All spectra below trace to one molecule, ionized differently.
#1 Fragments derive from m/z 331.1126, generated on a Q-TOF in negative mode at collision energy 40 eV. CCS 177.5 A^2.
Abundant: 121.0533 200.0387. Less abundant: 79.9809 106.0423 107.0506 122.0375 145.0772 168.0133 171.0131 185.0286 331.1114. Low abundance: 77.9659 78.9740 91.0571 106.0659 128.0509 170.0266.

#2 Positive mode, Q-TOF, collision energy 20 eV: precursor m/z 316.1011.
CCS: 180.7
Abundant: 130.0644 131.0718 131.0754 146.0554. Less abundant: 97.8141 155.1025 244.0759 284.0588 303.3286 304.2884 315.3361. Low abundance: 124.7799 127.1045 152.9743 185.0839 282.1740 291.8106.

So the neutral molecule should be 332.1199 from 331.1126 as [M-H]-, 332.1204 from 316.1011 as [M+H-NH3]+.
{"formula": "C17H20N2O3S", "fragments": "from the [M+H-NH3]+ precursor, 130.0644 C9H8N+", "smiles": "c1(S(=O)(=O)NC2Cc3ccccc3C2N)cc(C)ccc1OC"}
